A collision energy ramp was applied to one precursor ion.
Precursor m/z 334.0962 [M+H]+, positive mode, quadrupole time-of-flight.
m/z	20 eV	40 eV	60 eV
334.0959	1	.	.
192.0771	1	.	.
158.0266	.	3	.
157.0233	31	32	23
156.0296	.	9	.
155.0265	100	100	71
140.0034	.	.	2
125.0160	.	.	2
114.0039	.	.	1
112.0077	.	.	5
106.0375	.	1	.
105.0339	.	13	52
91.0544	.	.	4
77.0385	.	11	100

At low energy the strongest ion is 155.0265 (C8H8ClO+), but at high energy 77.0385 (C6H5+) outgrows it.
formula: C16H16ClN3O3
smiles: C1CC1c1nc(C(=O)NCc2ccc(OC)c(Cl)c2)cc(=O)[nH]1
name: N-[(3-chloro-4-methoxyphenyl)methyl]-2-cyclopropyl-6-oxo-1,6-dihydropyrimidine-4-carboxamide
